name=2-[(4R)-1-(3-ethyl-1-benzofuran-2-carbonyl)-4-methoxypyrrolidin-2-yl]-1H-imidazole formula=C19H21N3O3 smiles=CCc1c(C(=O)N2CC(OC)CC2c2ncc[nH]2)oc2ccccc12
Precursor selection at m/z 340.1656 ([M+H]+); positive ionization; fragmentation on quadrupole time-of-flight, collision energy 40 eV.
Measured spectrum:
[173.061,100]
[119.061,99]
[117.070,13]
[145.066,6]
[127.055,5]
[95.061,5]
[78.034,4]
[171.081,4]
